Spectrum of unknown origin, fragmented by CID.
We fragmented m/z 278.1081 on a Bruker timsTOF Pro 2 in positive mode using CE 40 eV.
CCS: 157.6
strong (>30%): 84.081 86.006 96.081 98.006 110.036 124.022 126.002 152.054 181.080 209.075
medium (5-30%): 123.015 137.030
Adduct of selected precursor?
[M+H]+
Candidate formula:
C12H15N5OS
Compound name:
1-[2-(1,3-thiazol-2-yl)piperidin-1-yl]-2-(1H-1,2,4-triazol-1-yl)ethan-1-one
Molecular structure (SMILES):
O=C(Cn1cncn1)N1CCCCC1c1nccs1
